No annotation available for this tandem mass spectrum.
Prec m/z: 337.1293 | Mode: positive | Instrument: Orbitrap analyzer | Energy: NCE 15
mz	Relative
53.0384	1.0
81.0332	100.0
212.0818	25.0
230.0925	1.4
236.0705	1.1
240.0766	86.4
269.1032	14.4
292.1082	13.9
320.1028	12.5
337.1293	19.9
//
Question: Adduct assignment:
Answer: [M+H]+
Question: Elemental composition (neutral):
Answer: C18H16N4O3
Question: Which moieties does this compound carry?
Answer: amide; benzene ring; indole; furan
Question: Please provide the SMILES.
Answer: Cc1nnc(-c2cc3ccccc3n2CC(=O)NCc2ccco2)o1
